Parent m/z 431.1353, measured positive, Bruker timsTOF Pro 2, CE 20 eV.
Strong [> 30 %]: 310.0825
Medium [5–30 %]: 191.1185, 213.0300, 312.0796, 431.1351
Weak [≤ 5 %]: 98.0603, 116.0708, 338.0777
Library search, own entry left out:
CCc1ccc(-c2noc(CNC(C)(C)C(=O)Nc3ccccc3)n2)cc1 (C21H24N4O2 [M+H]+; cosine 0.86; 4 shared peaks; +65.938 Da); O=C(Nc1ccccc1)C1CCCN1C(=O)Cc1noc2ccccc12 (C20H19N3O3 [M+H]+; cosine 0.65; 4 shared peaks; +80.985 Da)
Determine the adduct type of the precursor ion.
[M+H]+
So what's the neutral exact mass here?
430.1275
Candidate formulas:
C21H20F2N4O2S (+1.2 ppm), C13H25F3O12 (-4.2 ppm), C22H21F2N2O3P (+5.2 ppm), C17H31ClO6S2 (+6.9 ppm); 247 CHNOPSFCl formulas within 10 ppm
What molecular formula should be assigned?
C21H20F2N4O2S
What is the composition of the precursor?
C21H21F2N4O2S+
Major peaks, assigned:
310.0825 C14H14F2N3OS+; 213.0300 C9H7F2N2S+
Output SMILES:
s1cc(-c2ccc(F)c(F)c2)nc1NC(=O)CNC(C)(C)C(=O)Nc1ccccc1
Name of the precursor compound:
2-[({[4-(3,4-difluorophenyl)-1,3-thiazol-2-yl]carbamoyl}methyl)amino]-2-methyl-N-phenylpropanamide
